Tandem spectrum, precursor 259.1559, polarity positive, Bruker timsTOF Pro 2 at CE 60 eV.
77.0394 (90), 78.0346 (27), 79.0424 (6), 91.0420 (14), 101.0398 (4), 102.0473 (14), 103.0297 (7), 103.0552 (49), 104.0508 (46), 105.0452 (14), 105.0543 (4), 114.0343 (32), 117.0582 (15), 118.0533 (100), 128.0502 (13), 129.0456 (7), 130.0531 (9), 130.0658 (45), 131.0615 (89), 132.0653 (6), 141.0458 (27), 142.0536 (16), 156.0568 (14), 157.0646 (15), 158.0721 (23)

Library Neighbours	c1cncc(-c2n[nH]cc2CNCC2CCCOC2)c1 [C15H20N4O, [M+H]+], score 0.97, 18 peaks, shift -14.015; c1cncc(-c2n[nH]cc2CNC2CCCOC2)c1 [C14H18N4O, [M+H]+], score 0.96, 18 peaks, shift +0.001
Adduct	[M+H]+
Formula	C14H18N4O
Name	[(oxolan-2-yl)methyl]({[3-(pyridin-3-yl)-1H-pyrazol-4-yl]methyl})amine
Smiles	c1cncc(-c2n[nH]cc2CNCC2CCCO2)c1
